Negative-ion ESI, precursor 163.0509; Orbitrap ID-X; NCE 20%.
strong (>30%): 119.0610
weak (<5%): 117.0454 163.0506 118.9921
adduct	[M-H]-
candidate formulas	C8H8N2O2 (-2.4 ppm)
formula	C8H8N2O2
precursor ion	C8H7N2O2-
name	4-cyclopropylpyrimidine-5-carboxylic acid
smiles	O=C(O)c1cncnc1C1CC1
